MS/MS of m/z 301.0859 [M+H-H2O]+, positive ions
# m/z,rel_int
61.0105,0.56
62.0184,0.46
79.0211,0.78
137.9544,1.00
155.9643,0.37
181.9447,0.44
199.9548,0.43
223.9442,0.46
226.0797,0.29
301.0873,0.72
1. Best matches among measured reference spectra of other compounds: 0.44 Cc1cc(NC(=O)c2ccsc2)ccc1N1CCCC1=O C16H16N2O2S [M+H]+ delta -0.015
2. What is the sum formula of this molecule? C20H14O4
3. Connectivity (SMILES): O=C(O)c1ccccc1C(=O)c1ccc(O)c(-c2ccccc2)c1
4. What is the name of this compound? Fendizoic acid
5. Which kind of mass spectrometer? Orbitrap ID-X
6. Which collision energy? stepped or merged NCE 20/45/60
